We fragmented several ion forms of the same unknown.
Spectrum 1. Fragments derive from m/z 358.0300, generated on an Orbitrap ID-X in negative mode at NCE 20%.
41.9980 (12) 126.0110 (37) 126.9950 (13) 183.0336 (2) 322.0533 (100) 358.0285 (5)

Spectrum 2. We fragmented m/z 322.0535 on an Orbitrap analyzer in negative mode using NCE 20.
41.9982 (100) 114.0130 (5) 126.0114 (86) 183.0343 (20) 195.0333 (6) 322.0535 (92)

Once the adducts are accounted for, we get 323.0606 from 358.0300 as [M+Cl]-; 323.0608 from 322.0535 as [M-H]-.
1. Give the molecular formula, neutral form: C13H14ClN5OS
2. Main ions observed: from the [M-H]- precursor, 195.0333 C9H8ClN2O-; 183.0343 C6H7N4OS-; 126.0114 C6H5ClN-; 114.0130 C3H4N3S-; 41.9982 CNO-
3. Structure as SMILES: Cc1nnc(N2CC(NC(=O)Nc3cccc(Cl)c3)C2)s1
